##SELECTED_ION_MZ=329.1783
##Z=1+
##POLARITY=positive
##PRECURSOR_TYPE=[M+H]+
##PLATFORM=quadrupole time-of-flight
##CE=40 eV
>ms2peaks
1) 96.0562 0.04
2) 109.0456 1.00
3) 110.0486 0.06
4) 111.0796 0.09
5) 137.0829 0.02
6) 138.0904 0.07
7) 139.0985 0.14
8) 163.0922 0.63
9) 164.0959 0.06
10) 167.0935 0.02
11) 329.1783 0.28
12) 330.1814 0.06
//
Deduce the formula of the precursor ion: C18H22FN4O+. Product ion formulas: 163.0922 C11H12F+, 138.0904 C8H12NO+, 109.0456 C7H6F+, 96.0562 C4H6N3+. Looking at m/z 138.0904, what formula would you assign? C8H12NO+. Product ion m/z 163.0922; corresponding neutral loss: C7H10N4O. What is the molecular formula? C18H21FN4O. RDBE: 10. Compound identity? 7-[1-(2-fluorophenyl)cyclopentanecarbonyl]-3-methyl-5H,6H,7H,8H-[1,2,4]triazolo[4,3-a]pyrazine. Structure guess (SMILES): Cc1nnc2n1CCN(C(=O)C1(c3ccccc3F)CCCC1)C2.
